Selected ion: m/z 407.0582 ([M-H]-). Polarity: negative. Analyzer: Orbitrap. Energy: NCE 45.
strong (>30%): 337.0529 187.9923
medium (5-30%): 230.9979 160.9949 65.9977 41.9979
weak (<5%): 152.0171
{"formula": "C15H10F6N4O3", "fragments": "337.0529 C12H7F6N4O-; 41.9979 CNO-", "diagnostic_ions": "41.9979 = cyanate", "rdbe": "10", "smiles": "Cc1ccc(-n2c3c(c(=O)[nH]c2=O)C(C(F)(F)F)(C(F)(F)F)NC(=O)N3)cc1"}
